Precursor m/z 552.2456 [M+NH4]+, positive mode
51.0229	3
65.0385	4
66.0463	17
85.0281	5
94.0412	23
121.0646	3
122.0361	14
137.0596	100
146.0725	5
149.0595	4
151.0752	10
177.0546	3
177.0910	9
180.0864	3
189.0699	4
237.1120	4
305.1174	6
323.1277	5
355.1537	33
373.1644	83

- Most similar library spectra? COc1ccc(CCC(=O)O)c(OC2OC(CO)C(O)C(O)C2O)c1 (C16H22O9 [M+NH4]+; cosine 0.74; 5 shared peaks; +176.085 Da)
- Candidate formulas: C22H40F2O8S2 (-2.8 ppm), C27H34O11 (+3.1 ppm), C19H35N8O6PS (-3.8 ppm), C28H39ClN2O2S2 (-4.4 ppm), C23H36FN2O9P (-4.6 ppm); 213 CHNOPSFCl formulas within 5 ppm
- Suggest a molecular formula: C27H34O11
- What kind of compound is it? Lignan glycosides
- Structural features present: lactone; alcohol; methoxy; glycoside; benzene ring
- Suggested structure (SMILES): COc1ccc(CC2C(=O)OCC2Cc2ccc(OC3OC(CO)C(O)C(O)C3O)c(OC)c2)cc1OC
- Identify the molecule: Styraxlignolide f
- Genus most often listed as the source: Styrax
- Which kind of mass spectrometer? Orbitrap ID-X, MSn scans merged into one pseudo-MS2
- Which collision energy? merged NCE 15/20/40/60
